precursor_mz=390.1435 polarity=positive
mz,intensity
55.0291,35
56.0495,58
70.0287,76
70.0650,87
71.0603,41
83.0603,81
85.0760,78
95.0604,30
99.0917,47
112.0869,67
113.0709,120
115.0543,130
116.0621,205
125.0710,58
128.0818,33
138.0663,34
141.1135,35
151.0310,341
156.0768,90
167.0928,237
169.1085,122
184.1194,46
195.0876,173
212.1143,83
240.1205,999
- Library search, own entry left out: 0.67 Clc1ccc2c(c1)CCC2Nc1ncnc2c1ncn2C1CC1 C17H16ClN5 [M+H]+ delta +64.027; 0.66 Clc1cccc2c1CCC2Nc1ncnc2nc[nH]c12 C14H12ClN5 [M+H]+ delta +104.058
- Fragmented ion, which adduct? [M+H]+
- Formulas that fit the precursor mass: C17H28ClN3OS2 (0.0 ppm), C13H18F3N9S (+1.1 ppm), C17H20ClN7O2 (-1.2 ppm), C10H19F4N9OS (-1.8 ppm), C19H29Cl2NOS (+3.9 ppm); 62 CHNOPSFCl formulas within 5 ppm
- Predicted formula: C17H20ClN7O2
- Which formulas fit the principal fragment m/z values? 240.1205 C8H14N7O2+, 167.0928 C7H11N4O+, 156.0768 C6H10N3O2+, 151.0310 C9H8Cl+, 116.0621 C9H8+, 115.0543 C9H7+, 113.0709 C5H9N2O+, 70.0650 C4H8N+
- What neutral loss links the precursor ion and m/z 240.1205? C9H7Cl
- Elucidated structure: O=C(Cn1cnnn1)N1CCN(C(=O)NC2CCc3c(Cl)cccc32)CC1
- Instrument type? Orbitrap ID-X
- Collision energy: NCE 15/20/60 merged
